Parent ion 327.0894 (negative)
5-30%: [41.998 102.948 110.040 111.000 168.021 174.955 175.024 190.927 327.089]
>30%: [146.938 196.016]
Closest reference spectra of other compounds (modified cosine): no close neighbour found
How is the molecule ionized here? [M-H]-
Neutral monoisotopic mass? 328.0979
Elemental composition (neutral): C18H17ClN2O2
Assigned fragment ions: 196.016 C9H7ClNO2-; 168.021 C8H7ClNO-; 111.000 C6H4Cl-; 41.998 CNO-
Which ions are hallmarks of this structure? 41.998 = cyanate
Groups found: amide; alcohol; benzene ring; indole; aryl chloride
Any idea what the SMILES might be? Cn1cc(C(O)CNC(=O)c2cccc(Cl)c2)c2ccccc21
Instrument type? Orbitrap ID-X
CE: NCE 30
